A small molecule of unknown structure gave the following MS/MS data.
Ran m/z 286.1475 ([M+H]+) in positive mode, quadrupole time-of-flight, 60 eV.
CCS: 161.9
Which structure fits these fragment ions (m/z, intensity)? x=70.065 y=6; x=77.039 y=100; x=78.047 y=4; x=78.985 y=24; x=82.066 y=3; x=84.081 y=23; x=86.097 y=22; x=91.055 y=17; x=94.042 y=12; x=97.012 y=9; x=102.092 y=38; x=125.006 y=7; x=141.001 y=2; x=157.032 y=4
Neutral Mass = 285.1399
Precursor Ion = C14H24NO3S+
Fragments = 102.092 C5H12NO+, 86.097 C5H12N+, 84.081 C5H10N+, 78.985 CH3O2S+, 77.039 C6H5+
Diagnostic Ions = 77.039 = phenyl
Formula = C14H23NO3S
Rdbe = 4
Groups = alcohol; tertiary amine; benzene ring
Smiles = CC(C)N(CCCO)CCS(=O)(=O)c1ccccc1
